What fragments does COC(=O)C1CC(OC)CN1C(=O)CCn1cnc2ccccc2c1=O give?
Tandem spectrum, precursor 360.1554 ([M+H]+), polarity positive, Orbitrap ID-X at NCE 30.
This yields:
tall: 201.0658 [C11H9N2O2+] 147.0551 [C8H7N2O+] | medium: 214.1074 [C10H16NO4+] 154.0861 [C8H12NO2+] 182.0811 [C9H12NO3+] | short: 100.0755 [C5H10NO+] 55.0178 [C3H3O+] 160.0967 [C7H14NO3+] 158.0811 [C7H12NO3+]
